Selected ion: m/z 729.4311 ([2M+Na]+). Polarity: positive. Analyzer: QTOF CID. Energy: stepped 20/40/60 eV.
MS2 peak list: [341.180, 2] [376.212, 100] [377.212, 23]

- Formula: C20H27N5O
- Top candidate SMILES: CN(C)Cc1ccccc1C(=O)N(C)CC1CCCN1c1cccnn1
